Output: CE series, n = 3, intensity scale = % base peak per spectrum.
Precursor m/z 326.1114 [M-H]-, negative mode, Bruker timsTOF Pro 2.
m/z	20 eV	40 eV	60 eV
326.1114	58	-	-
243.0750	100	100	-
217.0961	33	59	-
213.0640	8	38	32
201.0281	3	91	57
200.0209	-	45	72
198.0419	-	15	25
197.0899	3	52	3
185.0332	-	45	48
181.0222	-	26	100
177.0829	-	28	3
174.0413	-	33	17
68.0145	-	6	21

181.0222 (C8H3F2N2O-) becomes the base peak at high energy, while 243.0750 (C11H10F3N2O-) holds that role at low energy.
FORMULA	C15H16F3N3O2
SMILES	CCCNc1ccc(C(F)(F)F)cc1NC(=O)Cc1ccon1
NAME	2-(1,2-oxazol-3-yl)-N-[2-(propylamino)-5-(trifluoromethyl)phenyl]acetamide
